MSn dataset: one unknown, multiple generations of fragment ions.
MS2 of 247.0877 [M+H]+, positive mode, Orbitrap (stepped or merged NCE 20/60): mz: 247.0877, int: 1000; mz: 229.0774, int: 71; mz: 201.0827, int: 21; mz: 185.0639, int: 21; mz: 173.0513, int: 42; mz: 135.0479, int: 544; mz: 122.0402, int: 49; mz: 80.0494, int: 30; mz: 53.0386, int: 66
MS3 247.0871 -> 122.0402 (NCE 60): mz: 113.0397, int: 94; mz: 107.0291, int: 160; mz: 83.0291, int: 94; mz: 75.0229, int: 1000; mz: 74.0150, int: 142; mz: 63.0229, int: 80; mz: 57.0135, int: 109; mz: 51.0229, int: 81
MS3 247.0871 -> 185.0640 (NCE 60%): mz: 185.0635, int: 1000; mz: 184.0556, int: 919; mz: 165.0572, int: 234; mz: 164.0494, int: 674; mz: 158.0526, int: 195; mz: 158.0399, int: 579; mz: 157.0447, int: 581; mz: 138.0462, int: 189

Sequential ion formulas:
C13H12FN2O2+ -(CH4NO2)-> C12H8FN+
Formula: C13H11FN2O2
Smiles: O=C(O)c1nn(-c2ccccc2F)c2c1CCC2
